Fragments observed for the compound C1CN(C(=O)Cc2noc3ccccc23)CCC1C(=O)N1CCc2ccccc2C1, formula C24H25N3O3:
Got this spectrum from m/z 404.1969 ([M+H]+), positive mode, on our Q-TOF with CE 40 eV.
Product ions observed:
67.054 3 C5H7+
84.081 27 C5H10N+
94.065 2 C6H8N+
104.050 3 C7H6N+
105.070 3 C8H9+
112.076 76 C6H10NO+
132.045 18 C8H6NO+
133.029 5 C8H5O2+
134.097 100 C9H12N+
160.040 69 C9H6NO2+
177.066 4 C9H9N2O2+
189.066 24 C10H9N2O2+
227.155 2 C15H19N2+
228.138 5 C15H18NO+
243.113 15 C14H15N2O2+
245.165 20 C15H21N2O+
